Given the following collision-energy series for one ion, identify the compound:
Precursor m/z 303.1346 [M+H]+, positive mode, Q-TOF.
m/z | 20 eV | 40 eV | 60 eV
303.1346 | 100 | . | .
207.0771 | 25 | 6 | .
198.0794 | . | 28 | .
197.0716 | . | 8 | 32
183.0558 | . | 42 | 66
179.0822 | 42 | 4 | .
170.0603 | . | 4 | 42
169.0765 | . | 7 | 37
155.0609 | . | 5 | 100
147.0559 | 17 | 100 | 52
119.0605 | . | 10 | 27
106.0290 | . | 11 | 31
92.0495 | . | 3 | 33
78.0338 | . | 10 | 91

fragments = 207.0771 C10H11N2O3+, 198.0794 C12H10N2O+, 197.0716 C12H9N2O+, 179.0822 C9H11N2O2+, 169.0765 C11H9N2+, 147.0559 C8H7N2O+, 119.0605 C7H7N2+, 106.0290 C6H4NO+
formula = C16H18N2O4
smiles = COC(=O)c1cccnc1N1CCOC(c2ccc(C)o2)C1
